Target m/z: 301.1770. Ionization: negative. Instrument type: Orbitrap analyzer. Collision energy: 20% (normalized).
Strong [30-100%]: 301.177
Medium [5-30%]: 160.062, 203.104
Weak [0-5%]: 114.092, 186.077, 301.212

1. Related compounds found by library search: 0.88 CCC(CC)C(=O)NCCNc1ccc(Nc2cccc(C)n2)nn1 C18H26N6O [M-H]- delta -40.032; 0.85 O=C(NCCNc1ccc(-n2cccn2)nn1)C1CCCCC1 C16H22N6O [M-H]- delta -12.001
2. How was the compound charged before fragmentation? [M-H]-
3. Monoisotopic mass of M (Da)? 302.1855
4. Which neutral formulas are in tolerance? C10H22F4N6 (+0.2 ppm), C15H22N6O (-4.1 ppm), C15H27FN2OS (+4.8 ppm), C17H25F3O (-4.9 ppm); 8 CHNOPSFCl formulas within 5 ppm
5. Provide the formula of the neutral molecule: C15H22N6O
6. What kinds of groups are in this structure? amide, pyrazole
7. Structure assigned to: 2-ethyl-N-(2-{[6-(1H-pyrazol-1-yl)-3-pyridazinyl]amino}ethyl)butanamide
8. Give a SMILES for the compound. CCC(CC)C(=O)NCCNc1ccc(-n2cccn2)nn1
